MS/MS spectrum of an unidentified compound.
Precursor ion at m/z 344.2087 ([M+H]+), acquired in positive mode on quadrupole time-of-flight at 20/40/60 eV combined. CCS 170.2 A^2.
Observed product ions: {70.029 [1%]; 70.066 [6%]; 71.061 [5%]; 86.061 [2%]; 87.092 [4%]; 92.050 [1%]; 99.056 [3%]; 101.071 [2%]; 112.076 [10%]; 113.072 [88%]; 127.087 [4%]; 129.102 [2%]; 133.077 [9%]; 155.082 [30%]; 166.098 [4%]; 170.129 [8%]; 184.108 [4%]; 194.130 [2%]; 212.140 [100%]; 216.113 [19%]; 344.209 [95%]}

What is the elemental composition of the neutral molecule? C18H25N5O2
Enter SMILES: CC(=O)N1CCN(C(=O)NCCCn2c(C)nc3ccccc32)CC1
